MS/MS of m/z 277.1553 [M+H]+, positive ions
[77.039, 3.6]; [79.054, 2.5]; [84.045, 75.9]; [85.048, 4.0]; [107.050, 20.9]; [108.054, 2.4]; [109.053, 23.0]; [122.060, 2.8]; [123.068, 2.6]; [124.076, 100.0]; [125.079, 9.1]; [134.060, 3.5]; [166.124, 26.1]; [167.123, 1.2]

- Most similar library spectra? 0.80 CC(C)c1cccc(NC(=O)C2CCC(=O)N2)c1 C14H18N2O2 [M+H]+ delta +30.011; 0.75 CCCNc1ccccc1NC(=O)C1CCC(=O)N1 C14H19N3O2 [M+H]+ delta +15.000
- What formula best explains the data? C15H20N2O3
- Which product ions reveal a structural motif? 77.039 = phenyl
- Structural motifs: amide; lactam; benzene ring
- What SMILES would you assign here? Cc1cc(NC(=O)C2CCC(=O)N2)ccc1OC(C)C
- Which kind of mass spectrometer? Bruker timsTOF Pro 2
- Which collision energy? 40 eV
- CCS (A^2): 175.1
